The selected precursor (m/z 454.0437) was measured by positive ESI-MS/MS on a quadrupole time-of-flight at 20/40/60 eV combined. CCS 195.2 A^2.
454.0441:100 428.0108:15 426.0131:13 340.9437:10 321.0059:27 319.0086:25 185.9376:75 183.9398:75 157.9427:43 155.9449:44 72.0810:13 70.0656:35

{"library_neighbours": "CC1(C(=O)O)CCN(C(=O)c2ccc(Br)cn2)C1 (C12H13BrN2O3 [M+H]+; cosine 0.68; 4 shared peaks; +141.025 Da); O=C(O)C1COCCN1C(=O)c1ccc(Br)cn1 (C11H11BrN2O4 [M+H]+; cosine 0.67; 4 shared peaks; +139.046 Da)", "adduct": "[M+H]+", "formula": "C18H20BrN3O4S", "fragments": "426.0131 C16H17BrN3O4S+, 319.0086 C14H12BrN2O2+, 183.9398 C6H3BrNO+, 155.9449 C5H3BrN+, 72.0810 C4H10N+, 70.0656 C4H8N+", "smiles": "CCOc1ccc(NC(=O)c2cncc(Br)c2)cc1S(=O)(=O)N1CCCC1", "name": "5-bromo-N-[4-ethoxy-3-(pyrrolidine-1-sulfonyl)phenyl]pyridine-3-carboxamide"}
